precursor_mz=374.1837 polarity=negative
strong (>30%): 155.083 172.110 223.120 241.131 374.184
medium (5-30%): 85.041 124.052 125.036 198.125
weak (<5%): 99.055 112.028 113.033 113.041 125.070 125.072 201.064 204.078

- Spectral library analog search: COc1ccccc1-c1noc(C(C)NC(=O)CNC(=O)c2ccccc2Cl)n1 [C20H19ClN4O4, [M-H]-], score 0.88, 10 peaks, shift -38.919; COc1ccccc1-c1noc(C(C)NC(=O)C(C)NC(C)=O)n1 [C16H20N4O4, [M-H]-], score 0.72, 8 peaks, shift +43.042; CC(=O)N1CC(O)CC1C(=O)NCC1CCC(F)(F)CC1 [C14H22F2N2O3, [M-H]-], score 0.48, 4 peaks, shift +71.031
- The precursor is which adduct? [M-H]-
- Possible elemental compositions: C18H25N5O4 (+0.9 ppm), C13H28F3N5O2S (-1.6 ppm), C18H28ClF2N3O (+5.5 ppm), C21H27ClFN3 (+8.6 ppm), C16H32F3NOS2 (+8.6 ppm); 55 CHNOPSFCl formulas within 10 ppm
- Write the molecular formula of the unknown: C18H25N5O4
- In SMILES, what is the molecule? COc1ccccc1-c1noc(C(C)NC(=O)CNC(=O)C(N)C(C)C)n1
- MS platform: Bruker timsTOF Pro 2
- CE: stepped 20/40/60 eV
- Collision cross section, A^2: 200.3
